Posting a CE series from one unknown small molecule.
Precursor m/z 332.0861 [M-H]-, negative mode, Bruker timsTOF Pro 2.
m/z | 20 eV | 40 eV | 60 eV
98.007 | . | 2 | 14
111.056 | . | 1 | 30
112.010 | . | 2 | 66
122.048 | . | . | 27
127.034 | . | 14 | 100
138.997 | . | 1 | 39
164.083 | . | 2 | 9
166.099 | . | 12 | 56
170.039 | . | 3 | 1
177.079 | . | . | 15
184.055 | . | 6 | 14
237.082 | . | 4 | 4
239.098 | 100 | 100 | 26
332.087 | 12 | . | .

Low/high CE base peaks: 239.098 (C10H15N4OS-) / 127.034 (C5H7N2S-).
Q: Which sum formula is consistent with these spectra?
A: C11H19N5O3S2
Q: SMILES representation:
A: CNc1snc(C)c1C(=O)N1CCN(S(=O)(=O)NC)CC1
